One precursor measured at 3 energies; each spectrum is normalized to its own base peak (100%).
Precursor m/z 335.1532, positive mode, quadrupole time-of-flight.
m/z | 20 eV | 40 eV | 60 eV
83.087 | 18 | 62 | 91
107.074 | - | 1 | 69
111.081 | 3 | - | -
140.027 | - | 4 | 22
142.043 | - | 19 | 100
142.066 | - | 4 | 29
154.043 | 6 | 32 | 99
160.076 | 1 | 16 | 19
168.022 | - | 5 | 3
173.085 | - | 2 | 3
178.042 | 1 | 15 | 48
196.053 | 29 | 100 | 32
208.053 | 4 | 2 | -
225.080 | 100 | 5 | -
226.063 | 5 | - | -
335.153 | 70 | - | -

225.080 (C11H14ClN2O+) rules the low-energy spectrum, and 142.043 (C7H9ClN+) rules the high-energy one.
- Which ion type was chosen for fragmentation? [M+H]+
- What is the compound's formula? C18H23ClN2O2
- Assigned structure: Cc1ccc(Cl)c(NC(=O)C2CN(C(=O)C3CCCCC3)C2)c1
